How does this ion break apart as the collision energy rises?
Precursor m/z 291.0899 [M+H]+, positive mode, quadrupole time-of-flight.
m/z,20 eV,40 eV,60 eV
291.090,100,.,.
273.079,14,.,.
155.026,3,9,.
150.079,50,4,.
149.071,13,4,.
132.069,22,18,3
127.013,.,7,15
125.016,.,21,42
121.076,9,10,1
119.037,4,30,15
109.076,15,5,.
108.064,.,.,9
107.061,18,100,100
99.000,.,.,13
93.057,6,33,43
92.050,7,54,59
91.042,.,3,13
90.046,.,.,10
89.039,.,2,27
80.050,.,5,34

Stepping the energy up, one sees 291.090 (C15H16ClN2O2+) lose its lead to 107.061 (C6H7N2+).
Q: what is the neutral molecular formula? C15H15ClN2O2
Give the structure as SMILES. Cc1cc(Cl)ccc1OCC(=O)NCc1ccccn1
